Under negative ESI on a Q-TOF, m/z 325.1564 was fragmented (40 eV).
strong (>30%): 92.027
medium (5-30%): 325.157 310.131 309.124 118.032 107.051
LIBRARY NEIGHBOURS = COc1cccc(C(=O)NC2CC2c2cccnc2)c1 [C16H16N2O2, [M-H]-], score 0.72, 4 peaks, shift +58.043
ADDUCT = [M-H]-
CANDIDATE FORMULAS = C12H28ClN4O2P (-0.5 ppm), C16H23FN2O4 (-1.6 ppm), C19H22N2O3 (+1.9 ppm), C16H29ClF2S (-3.0 ppm), C9H20F2N8O3 (+3.2 ppm); 39 CHNOPSFCl formulas within 10 ppm
FORMULA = C19H22N2O3
FRAGMENTS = 310.131 C18H18N2O3-; 309.124 C18H17N2O3-; 92.027 C6H4O-
NEUTRAL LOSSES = CH3 (a methyl radical) to 310.131
SMILES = CCN(CC)C(=O)c1cccc(NC(=O)c2ccccc2OC)c1
